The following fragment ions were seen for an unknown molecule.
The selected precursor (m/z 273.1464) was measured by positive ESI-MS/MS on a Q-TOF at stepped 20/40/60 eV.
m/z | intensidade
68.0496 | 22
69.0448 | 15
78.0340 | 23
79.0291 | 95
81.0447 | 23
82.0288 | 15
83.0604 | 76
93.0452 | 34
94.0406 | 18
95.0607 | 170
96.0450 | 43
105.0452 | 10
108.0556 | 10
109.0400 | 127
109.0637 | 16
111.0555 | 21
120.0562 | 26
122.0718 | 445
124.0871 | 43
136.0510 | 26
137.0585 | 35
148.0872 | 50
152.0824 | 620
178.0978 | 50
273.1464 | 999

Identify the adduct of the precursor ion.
[M+H]+
Elemental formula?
C13H16N6O
What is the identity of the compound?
4-methoxy-2-[4-(pyrazin-2-yl)piperazin-1-yl]pyrimidine
Enter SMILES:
COc1ccnc(N2CCN(c3cnccn3)CC2)n1
